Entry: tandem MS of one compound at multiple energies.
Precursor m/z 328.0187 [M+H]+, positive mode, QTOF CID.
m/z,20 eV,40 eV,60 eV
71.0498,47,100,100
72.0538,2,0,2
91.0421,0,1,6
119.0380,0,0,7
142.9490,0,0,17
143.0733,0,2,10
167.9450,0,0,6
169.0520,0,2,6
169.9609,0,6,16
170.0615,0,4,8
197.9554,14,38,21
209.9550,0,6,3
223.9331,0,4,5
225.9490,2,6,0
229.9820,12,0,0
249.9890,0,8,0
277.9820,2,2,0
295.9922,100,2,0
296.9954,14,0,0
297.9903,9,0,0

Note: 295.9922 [C12H11BrNO3+] is the top peak at low CE, replaced by 71.0498 [C4H7O+] once the energy is high.
1. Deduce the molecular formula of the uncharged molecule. C13H14BrNO4
2. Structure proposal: O(C)C(=O)c1ccc(Br)cc1NC(=O)C1CCCO1
